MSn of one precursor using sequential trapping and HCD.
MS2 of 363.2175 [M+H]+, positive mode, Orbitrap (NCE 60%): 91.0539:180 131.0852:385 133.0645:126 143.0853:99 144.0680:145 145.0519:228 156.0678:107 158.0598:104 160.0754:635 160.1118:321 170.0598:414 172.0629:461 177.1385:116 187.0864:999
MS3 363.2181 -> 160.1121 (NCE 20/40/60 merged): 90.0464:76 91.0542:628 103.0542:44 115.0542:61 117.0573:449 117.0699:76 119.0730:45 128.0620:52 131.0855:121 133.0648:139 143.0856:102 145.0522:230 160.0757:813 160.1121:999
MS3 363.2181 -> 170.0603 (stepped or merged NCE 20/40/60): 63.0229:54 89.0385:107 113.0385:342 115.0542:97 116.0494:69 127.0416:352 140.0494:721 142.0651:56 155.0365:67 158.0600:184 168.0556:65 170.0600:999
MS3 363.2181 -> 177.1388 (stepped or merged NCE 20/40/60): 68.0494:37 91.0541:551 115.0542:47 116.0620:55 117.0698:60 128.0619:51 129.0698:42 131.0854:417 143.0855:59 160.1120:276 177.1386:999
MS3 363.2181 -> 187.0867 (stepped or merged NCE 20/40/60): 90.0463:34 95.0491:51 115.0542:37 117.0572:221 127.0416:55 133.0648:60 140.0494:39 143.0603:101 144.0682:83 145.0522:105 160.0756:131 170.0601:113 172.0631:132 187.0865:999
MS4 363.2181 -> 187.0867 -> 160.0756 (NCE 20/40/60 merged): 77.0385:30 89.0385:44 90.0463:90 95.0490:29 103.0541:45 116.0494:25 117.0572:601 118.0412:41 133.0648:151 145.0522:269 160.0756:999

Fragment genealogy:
C22H27N4O+ -(C11H13N3O)-> C11H14N+
C22H27N4O+ -(C11H19N3)-> C11H8NO+
C22H27N4O+ -(C11H10N2O)-> C11H17N2+
C22H27N4O+ -(C11H16N2)-> C11H11N2O+ -(CHN)-> C10H10NO+
From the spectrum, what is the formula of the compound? C22H26N4O
SMILES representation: C1C(c2ccccc2)C(CN)CN1Cc1cn[nH]c1-c1ccc(OC)cc1
